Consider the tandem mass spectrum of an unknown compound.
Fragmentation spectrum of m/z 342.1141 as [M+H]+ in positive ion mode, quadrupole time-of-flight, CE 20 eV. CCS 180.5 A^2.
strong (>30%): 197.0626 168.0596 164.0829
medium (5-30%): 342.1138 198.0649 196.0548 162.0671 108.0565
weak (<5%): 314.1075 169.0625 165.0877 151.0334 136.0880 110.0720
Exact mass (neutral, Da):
341.1059
Molecular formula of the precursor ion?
C15H16N7OS+
Which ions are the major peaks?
196.0548 C8H10N3OS+, 168.0596 C7H10N3S+, 164.0829 C8H10N3O+, 162.0671 C8H8N3O+, 151.0334 C7H7N2S+, 110.0720 C5H8N3+, 108.0565 C5H6N3+
Which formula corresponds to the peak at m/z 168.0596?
C7H10N3S+
Neutral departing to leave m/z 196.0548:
C7H6N4
Proposed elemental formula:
C15H15N7OS
What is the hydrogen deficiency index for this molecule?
12
Predicted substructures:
lactam, thioether, benzene ring, pyrazole
Structural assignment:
n1nnn(-c2ccccc2)c1SC1CCN(c2cnn(C)c2)C1=O
